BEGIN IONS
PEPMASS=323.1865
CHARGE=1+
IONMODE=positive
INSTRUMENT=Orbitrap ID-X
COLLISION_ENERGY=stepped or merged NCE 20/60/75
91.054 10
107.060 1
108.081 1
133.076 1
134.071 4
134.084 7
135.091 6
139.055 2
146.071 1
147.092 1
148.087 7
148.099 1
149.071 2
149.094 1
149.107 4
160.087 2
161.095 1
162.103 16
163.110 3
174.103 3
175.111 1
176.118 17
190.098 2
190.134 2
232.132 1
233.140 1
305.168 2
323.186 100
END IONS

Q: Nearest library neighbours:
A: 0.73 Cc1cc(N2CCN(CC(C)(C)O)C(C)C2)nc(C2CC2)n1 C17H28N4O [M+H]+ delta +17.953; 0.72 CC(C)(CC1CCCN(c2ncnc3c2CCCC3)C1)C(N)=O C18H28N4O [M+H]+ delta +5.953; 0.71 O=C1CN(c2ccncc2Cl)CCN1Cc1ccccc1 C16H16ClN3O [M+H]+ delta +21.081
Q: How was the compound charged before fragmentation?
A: [M+H]+
Q: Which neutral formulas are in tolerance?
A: C19H22N4O (-0.4 ppm), C11H24ClFN8 (-1.3 ppm), C11H26N6O3S (+1.6 ppm); 13 CHNOPSFCl formulas within 5 ppm
Q: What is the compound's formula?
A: C19H22N4O
Q: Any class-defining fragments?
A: 91.054 = benzyl/tropylium
Q: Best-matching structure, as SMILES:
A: O=C1CN(c2ncnc3c2CCCC3)CCN1Cc1ccccc1
Q: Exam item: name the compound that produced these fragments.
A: 1-Benzyl-4-(5,6,7,8-tetrahydroquinazolin-4-yl)piperazin-2-one
